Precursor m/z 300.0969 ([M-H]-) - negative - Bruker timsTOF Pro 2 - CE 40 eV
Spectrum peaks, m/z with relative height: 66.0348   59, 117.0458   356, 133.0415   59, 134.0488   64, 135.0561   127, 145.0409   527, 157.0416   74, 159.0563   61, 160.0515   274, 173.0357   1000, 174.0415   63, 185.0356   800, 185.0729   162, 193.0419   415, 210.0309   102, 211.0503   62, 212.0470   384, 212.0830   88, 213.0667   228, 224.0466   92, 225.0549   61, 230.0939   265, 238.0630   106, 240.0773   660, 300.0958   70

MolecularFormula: C13H14F3N3O2
Functional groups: amide; pyrrolidine; pyrimidine; trifluoromethyl
Molecular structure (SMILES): O=C(c1cc(=O)[nH]c(C2CC2)n1)N1CCCC1C(F)(F)F
